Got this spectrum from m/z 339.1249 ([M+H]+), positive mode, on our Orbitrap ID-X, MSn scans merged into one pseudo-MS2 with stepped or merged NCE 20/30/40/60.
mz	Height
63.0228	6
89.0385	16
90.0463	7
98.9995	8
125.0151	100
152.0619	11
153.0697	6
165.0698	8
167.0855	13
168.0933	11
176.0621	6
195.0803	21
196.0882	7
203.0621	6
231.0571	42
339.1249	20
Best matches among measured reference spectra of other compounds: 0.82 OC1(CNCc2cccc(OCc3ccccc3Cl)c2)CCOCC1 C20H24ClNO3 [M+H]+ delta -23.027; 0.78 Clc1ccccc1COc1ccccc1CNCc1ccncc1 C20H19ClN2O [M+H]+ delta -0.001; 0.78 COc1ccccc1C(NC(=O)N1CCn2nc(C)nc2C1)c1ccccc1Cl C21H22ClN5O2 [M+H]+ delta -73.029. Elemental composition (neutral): C20H19ClN2O. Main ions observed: 231.0571 C14H12ClO+, 195.0803 C14H11O+, 125.0151 C7H6Cl+. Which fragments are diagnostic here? 125.0151 = chlorobenzyl. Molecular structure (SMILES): Clc1ccccc1COc1cccc(CNCc2cccnc2)c1.
